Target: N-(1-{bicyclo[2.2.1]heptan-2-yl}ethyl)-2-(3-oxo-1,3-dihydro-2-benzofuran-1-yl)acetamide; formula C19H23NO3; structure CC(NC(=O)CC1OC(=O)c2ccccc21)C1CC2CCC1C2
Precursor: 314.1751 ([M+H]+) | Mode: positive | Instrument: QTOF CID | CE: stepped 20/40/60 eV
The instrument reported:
Intense, > 30 %:
81.071 / 103.055 / 123.118 / 131.050 / 133.029 / 149.061 / 175.040 / 192.066 / 314.176
Moderate, 5–30 %:
77.040 / 79.056 / 105.034
Faint, ≤ 5 %:
67.056 / 95.087 / 174.056
CCS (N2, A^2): 180.1
